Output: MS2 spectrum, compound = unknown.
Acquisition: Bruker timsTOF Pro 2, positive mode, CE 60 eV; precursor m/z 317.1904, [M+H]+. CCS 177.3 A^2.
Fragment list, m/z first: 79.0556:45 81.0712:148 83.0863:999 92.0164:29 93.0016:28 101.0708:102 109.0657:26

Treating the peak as [M+H]+ leaves a neutral of 317.1904 - 1.0073 = 316.1831 Da.
formula_candidates=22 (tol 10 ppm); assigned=C15H28N2O3S; error=+3.4 ppm; rdbe=3
With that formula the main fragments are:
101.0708 C4H9N2O+, loss of C11H20O2S
83.0863 C6H11+, loss of C9H18N2O3S
81.0712 C6H9+, loss of C9H20N2O3S
79.0556 C6H7+, loss of C9H22N2O3S
What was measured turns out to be CN(C(=O)NCCS(=O)(=O)CC1CCC1)C1CCCCC1, i.e. C15H28N2O3S.
